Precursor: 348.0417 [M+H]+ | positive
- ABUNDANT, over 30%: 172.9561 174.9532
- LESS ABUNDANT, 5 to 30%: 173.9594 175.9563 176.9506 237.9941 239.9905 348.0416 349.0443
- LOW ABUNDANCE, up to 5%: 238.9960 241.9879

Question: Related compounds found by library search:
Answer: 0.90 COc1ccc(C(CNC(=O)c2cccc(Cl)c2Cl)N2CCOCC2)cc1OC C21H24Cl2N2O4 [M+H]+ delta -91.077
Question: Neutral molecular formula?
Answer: C15H11Cl2N5O
Question: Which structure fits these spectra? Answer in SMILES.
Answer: Cc1ccc(-n2nccc2NC(=O)c2ccc(Cl)cc2Cl)nn1
Question: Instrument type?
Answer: Bruker timsTOF Pro 2
Question: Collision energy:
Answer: 20 eV
Question: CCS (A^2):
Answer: 174.8
